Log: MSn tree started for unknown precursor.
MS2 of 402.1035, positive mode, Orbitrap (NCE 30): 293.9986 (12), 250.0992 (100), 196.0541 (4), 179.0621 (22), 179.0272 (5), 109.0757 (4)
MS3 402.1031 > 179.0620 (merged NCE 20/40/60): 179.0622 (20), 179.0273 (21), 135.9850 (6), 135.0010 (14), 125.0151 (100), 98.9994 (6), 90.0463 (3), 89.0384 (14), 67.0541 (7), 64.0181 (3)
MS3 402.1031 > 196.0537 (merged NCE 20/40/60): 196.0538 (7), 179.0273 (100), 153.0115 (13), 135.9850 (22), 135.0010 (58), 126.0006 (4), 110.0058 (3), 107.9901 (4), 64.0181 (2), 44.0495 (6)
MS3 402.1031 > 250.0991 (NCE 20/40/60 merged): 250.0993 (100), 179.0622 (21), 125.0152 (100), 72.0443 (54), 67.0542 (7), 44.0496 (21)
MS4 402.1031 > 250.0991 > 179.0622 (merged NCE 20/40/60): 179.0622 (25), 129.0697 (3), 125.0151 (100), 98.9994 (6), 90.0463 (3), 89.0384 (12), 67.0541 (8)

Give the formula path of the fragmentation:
C20H21ClN3O2S+ -(C9H9N3O2S)-> C11H12Cl+
C20H21ClN3O2S+ -(C12H11ClO)-> C8H10N3OS+
C20H21ClN3O2S+ -(C6H4N2OS)-> C14H17ClNO+ -(C3H5NO)-> C11H12Cl+
What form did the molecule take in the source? [M+H]+
Molecular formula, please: C20H20ClN3O2S
Structure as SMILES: n1cn(CCNC(=O)C2(c3ccc(Cl)cc3)CCCC2)c(=O)c2sccc12
